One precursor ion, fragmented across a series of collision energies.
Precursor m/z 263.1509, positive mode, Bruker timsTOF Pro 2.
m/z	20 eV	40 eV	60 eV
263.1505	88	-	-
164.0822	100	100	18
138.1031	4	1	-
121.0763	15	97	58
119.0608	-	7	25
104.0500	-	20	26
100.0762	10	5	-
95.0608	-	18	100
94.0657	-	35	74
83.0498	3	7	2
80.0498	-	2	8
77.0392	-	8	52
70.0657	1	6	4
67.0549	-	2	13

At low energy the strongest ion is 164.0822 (C8H10N3O+), but at high energy 95.0608 (C5H7N2+) outgrows it.
1. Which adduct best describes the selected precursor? [M+H]+
2. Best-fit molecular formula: C13H18N4O2
3. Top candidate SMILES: O=C(NC1CCc2[nH]cnc2C1)NC1C2COCC21
